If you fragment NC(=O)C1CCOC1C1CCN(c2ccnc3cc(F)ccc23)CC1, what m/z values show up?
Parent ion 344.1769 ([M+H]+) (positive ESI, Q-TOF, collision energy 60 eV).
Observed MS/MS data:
175.067 999
147.048 192
229.114 191
174.060 183
189.082 146
163.067 136
148.055 135
161.064 124
187.067 119
162.062 118
155.061 102
81.070 96
79.054 69
201.082 65
91.054 46
259.124 44
77.039 40
